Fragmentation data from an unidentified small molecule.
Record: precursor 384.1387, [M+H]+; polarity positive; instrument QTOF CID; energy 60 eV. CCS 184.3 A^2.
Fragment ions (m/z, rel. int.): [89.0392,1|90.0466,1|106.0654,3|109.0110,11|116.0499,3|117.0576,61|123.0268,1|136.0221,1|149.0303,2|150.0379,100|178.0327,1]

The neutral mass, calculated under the [M+H]+ assumption, is 384.1387 - 1.0073 = 383.1314 Da.
Formula: C20H21N3O3S, +2.8 ppm, RDBE 12 (one of 112 candidates at 10 ppm).
Explained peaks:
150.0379 C8H8NS+, loss of C12H14N2O3
117.0576 C8H7N+, loss of C12H15N2O3S
109.0110 C6H5S+, loss of C14H17N3O3
106.0654 C7H8N+, loss of C13H14N2O3S
Structural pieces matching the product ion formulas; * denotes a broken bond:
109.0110 *Sc1ccccc1*
Candidate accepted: O=C(CN1C(=O)CSc2ccccc21)Nc1ccccc1N1CCOCC1, C20H21N3O3S.
